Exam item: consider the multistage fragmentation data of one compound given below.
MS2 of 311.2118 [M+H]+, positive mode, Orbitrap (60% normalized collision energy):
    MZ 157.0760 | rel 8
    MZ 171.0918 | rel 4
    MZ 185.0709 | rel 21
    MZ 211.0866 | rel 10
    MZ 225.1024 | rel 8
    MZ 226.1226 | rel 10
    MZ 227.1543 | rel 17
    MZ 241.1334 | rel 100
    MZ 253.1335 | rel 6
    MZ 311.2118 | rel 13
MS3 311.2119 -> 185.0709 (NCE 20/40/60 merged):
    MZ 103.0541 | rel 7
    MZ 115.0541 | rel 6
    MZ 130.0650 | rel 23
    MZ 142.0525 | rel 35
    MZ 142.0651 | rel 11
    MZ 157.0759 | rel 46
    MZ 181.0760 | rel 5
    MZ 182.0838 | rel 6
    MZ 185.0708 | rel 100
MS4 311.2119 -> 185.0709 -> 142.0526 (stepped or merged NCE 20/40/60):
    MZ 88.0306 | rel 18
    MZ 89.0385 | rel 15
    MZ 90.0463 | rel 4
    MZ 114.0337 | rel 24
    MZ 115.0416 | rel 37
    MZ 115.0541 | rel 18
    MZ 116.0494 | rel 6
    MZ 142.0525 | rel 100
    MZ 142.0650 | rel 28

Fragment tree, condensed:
C20H27N2O+ -(C9H18)-> C11H9N2O+ -(C2H3O)-> C9H6N2+
formula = C20H26N2O
smiles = c1cccc2c(NCCCCC)c3c(nc12)CC(C)(C)CC3=O
